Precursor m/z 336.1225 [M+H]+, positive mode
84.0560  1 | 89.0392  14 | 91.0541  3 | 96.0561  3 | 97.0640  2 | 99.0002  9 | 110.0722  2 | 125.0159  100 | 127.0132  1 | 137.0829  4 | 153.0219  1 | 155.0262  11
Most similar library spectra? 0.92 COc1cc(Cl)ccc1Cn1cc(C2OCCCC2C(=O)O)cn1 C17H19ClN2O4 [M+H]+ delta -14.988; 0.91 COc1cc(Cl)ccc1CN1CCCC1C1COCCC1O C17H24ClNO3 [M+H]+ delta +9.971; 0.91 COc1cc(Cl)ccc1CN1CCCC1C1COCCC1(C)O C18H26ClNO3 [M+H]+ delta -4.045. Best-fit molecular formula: C15H18ClN5O2. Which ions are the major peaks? 155.0262 C8H8ClO+; 125.0159 C7H6Cl+; 89.0392 C7H5+. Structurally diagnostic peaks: 125.0159 = chlorobenzyl; 91.0541 = benzyl/tropylium. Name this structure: N-[(4-chloro-2-methoxyphenyl)methyl]-3-methyl-5H,6H,7H,8H-[1,2,4]triazolo[4,3-a]pyrazine-6-carboxamide. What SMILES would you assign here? COc1cc(Cl)ccc1CNC(=O)C1Cn2c(C)nnc2CN1. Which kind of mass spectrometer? Bruker timsTOF Pro 2. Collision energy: 60 eV. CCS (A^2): 170.8.
